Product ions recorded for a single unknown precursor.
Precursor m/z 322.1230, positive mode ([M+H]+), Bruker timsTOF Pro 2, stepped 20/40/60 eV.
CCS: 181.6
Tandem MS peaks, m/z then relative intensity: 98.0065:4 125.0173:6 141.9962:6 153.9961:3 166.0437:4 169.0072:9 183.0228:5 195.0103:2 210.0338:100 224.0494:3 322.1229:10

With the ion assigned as [M+H]+, the free molecule has mass 322.1230 - 1.0073 = 321.1157.
Mass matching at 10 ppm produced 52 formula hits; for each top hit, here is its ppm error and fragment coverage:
C15H19N3O3S +3.1 ppm, 100%
C14H21ClFNO4 +4.4 ppm, 86%
C9H20N7O2PS +6.4 ppm, 100%
Equal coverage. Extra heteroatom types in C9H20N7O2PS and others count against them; C15H19N3O3S stands (+3.1 ppm, RDBE 8).
Consistent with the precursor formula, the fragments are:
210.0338 C8H8N3O2S+, loss of C7H12O
166.0437 C7H8N3S+, loss of C8H12O3
141.9962 C5H4NO2S+, loss of C10H16N2O
98.0065 C4H4NS+, loss of C11H16N2O3
Identity: 2-methoxycyclohexyl 2-(1-methyl-1H-pyrazol-4-yl)-1,3-thiazole-5-carboxylate, C15H19N3O3S, structure COC1CCCCC1OC(=O)c1cnc(-c2cnn(C)c2)s1.
